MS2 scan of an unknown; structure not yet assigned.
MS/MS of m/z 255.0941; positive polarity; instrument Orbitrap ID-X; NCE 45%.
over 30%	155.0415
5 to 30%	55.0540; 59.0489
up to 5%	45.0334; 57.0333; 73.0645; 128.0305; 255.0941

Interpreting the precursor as [M+H]+ gives M = 255.0941 - 1.0073, i.e. 254.0868 Da.
Elemental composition C12H12F2N2O2 (+0.5 ppm, RDBE 7), picked from 9 formulas within 5 ppm.
Going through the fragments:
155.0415 C7H5F2N2+, loss of C5H8O2
59.0489 C3H7O+, loss of C9H6F2N2O
55.0540 C4H7+, loss of C8H6F2N2O2
Identified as CC(C)C(C(=O)O)n1cnc2cc(F)c(F)cc21 (molecular formula C12H12F2N2O2).
The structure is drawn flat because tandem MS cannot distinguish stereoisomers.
